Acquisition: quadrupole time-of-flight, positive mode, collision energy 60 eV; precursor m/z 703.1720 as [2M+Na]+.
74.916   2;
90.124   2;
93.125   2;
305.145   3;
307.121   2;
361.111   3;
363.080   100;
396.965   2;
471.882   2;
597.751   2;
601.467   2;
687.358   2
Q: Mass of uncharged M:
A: 340.0915
Q: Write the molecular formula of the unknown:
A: C15H20N2O3S2
